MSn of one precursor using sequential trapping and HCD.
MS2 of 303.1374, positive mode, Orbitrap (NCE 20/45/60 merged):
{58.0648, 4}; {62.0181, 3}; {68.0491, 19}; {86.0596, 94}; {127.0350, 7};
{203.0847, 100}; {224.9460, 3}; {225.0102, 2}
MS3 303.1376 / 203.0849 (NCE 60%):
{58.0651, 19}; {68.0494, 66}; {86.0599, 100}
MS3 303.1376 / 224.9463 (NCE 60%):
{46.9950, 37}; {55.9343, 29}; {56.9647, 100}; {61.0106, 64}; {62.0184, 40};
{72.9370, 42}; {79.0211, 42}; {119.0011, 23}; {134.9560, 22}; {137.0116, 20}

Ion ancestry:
C13H23N2O4S+, minus C5H8O2 gives C8H15N2O2S+
- Which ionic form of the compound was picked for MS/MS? [M+H]+
- Assigned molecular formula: C13H22N2O4S
- What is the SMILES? CC(C)(C)OC(=O)N1CC(O)CC1C(=O)N1CCSC1
